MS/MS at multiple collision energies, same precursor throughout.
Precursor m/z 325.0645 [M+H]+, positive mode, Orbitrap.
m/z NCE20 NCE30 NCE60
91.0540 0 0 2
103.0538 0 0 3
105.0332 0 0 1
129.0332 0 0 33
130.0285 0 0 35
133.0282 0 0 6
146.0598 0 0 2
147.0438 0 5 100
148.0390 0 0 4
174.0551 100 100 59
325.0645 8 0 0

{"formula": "C17H12N2O3S", "smiles": "O=C1c2ccccc2C(=O)N1CCSc1nc2ccccc2o1"}
